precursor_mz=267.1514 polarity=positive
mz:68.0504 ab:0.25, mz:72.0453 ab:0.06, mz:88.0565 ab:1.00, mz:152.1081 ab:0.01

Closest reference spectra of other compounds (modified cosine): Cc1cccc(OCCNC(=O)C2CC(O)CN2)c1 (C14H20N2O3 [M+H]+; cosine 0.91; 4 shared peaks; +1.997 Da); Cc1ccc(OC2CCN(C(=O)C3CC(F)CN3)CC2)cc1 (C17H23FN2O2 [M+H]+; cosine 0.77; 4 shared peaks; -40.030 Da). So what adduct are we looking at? [M+H]+. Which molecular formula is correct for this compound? C14H19FN2O2. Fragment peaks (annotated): 88.0565 C4H7FN+, 72.0453 C3H6NO+, 68.0504 C4H6N+. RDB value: 6. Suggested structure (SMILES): Cc1ccccc1OCCNC(=O)C1CC(F)CN1. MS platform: Bruker timsTOF Pro 2. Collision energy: 40 eV. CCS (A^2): 157.2.
